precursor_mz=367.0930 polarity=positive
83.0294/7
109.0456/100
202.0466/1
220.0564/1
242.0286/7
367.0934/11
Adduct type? [M+H]+. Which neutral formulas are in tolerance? C11H15F5N2O6 (+1.9 ppm), C17H16F2N2O3S (+2.1 ppm), C9H21ClF2N6OS2 (-4.8 ppm), C12H25ClFO5PS (+6.7 ppm); 154 CHNOPSFCl formulas within 10 ppm. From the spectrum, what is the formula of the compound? C17H16F2N2O3S. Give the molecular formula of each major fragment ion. 242.0286 C10H9FNO3S+. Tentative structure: O=C(NCc1ccc(F)cc1)c1ccc(F)c(S(=O)(=O)N2CCC2)c1. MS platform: Bruker timsTOF Pro 2. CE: 20/40/60 eV combined. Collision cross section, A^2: 189.4.
